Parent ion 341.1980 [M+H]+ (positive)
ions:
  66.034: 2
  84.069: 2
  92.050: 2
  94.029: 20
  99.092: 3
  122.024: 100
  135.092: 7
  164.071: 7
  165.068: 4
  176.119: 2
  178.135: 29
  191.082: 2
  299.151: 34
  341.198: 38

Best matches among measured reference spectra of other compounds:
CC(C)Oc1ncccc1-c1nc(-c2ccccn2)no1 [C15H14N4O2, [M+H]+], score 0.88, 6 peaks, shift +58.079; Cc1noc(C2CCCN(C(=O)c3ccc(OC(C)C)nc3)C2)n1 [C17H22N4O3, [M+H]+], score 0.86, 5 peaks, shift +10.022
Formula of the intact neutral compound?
C19H24N4O2
Product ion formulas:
299.151 C16H19N4O2+, 178.135 C10H16N3+, 122.024 C6H4NO2+
Give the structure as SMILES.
CC(C)Oc1ccc(C(=O)N2CCN(Cc3ccccn3)CC2)cn1
Name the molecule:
1-[6-(propan-2-yloxy)pyridine-3-carbonyl]-4-[(pyridin-2-yl)methyl]piperazine
MS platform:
Bruker timsTOF Pro 2
Energy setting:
stepped 20/40/60 eV
CCS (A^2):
192.2
